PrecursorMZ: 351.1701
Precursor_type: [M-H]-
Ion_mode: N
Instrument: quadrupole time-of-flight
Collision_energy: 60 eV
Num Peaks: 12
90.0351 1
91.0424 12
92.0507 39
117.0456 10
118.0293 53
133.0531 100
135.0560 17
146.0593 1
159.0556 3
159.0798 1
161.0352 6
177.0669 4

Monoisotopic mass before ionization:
352.1787
What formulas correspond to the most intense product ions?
135.0560 C7H7N2O-; 133.0531 C8H7NO-; 118.0293 C7H4NO-; 92.0507 C6H6N-; 91.0424 C6H5N-
What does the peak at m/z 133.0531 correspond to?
C8H7NO-
Which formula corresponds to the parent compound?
C21H24N2O3
Rings/DBs:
11
Please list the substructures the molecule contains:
amide; methoxy; benzene ring
Top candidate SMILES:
COc1ccc(C2(NC(=O)c3ccc(NC(C)=O)cc3)CCCC2)cc1
